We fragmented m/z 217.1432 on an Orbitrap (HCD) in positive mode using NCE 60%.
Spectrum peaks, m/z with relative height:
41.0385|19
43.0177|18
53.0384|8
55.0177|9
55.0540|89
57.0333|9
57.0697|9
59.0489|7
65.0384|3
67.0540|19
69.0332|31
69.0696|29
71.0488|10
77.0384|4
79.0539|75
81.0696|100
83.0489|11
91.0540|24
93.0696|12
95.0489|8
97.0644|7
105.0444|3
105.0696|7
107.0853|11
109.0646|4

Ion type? [M+H]+. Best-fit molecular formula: C11H20O4. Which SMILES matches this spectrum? CCC(O)CC1CCC(C(C)C(=O)O)O1. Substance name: Homononactinic acid.
